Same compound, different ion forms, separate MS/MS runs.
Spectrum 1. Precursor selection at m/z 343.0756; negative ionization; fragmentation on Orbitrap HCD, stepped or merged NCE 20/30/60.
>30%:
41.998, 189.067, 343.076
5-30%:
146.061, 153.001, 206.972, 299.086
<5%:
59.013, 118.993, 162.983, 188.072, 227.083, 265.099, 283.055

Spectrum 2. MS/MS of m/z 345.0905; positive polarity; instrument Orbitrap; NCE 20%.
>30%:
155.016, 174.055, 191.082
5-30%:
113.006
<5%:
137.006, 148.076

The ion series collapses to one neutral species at 344.0829 from 343.0756 as [M-H]-; 344.0832 from 345.0905 as [M+H]+.
Formula: C17H16N2O4S
Fragments: from the [M-H]- precursor, 299.086 C16H15N2O2S-; 189.067 C10H9N2O2-; 153.001 C7H5O2S-; 146.061 C9H8NO-; 41.998 CNO-
Smiles: c1(C(CC(=O)O)NC(=O)c2ccc3c(c2)CCC(=O)N3)cccs1
